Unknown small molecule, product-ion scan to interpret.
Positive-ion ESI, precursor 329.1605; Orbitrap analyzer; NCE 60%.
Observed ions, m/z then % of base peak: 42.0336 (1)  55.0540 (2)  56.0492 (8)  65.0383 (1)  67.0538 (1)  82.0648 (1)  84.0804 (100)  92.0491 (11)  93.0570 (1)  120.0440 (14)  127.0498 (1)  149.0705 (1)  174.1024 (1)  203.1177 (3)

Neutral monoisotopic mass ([M+H]+): 329.1605 - 1.0073 = 328.1532 Da
We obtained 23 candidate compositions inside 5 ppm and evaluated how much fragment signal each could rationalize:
C17H20N4O3 -1.0 ppm, 100%
C12H21ClN8O +1.6 ppm, 100%
C11H21N8O2P +2.2 ppm, 100%
C10H17FN10O2 +3.7 ppm, 100%
Tied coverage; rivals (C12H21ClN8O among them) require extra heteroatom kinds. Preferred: C17H20N4O3, -1.0 ppm, RDBE 10.
Peak-by-peak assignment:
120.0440 C7H6NO+, loss of C10H15N3O2
92.0491 C6H6N+, loss of C11H15N3O3
84.0804 C5H10N+, loss of C12H11N3O3; tetrahydropyridinium (piperidine type)
56.0492 C3H6N+, loss of C14H15N3O3
Confirmed: COc1nccnc1OC1CCCN(C(=O)Cc2cccnc2)C1 (C17H20N4O3).
